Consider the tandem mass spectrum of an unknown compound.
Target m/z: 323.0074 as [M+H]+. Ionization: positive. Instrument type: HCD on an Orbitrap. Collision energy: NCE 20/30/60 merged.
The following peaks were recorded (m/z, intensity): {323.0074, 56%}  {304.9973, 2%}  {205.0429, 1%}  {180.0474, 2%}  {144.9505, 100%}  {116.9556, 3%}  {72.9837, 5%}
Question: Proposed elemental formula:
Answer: C14H11ClN2OS2
Question: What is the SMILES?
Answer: c1(Cl)ccc(C(=O)Nc2nc3c(CC)cccc3s2)s1
